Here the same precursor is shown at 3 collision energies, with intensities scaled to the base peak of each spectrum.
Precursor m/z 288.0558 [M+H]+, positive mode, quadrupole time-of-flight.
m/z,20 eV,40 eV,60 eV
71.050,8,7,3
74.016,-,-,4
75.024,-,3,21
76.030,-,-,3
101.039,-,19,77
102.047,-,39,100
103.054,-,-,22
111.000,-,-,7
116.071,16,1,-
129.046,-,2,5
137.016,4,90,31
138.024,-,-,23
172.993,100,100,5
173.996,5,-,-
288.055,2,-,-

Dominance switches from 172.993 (C8H7Cl2+) to 102.047 (C8H6+) across the collision energy range.
FRAGMENTS	172.993 C8H7Cl2+; 138.024 C8H7Cl+; 137.016 C8H6Cl+; 116.071 C5H10NO2+; 102.047 C8H6+; 101.039 C8H5+; 75.024 C6H3+
FORMULA	C13H15Cl2NO2
SMILES	CC(NC(=O)C1CCCO1)c1ccc(Cl)c(Cl)c1
